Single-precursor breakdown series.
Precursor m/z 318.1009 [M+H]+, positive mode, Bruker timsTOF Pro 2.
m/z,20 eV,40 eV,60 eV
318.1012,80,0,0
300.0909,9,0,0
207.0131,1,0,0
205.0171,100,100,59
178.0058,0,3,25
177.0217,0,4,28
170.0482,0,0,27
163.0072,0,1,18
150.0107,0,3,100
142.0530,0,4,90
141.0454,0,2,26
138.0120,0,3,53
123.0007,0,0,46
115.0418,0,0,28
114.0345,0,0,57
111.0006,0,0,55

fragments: 205.0171 C10H6ClN2O+, 177.0217 C9H6ClN2+, 142.0530 C9H6N2+, 141.0454 C9H5N2+, 111.0006 C6H4Cl+
formula: C16H16ClN3O2
smiles: C1N(C(=O)c2cnn(-c3ccccc3Cl)c2)CC2CC12CO
name: {3-[1-(2-chlorophenyl)-1H-pyrazole-4-carbonyl]-3-azabicyclo[3.1.0]hexan-1-yl}methanol
